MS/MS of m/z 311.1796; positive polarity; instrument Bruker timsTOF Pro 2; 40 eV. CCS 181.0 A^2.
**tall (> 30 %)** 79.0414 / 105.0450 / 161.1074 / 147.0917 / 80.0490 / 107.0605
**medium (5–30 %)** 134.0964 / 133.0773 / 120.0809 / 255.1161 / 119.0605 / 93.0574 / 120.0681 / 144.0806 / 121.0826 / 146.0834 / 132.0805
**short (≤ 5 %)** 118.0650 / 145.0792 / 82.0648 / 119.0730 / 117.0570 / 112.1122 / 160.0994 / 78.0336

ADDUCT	[M+H]+
FORMULA	C16H26N2O2S
PRECURSOR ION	C16H27N2O2S+
FRAGMENTS	161.1074 C10H13N2+, 147.0917 C9H11N2+, 105.0450 C6H5N2+, 80.0490 C5H6N+, 79.0414 C5H5N+
GROUPS	sulfonamide, pyridine
SMILES	CCC(CC)CS(=O)(=O)N1CC(C)(C)C1c1ccncc1
NAME	4-[1-(2-ethylbutanesulfonyl)-3,3-dimethylazetidin-2-yl]pyridine
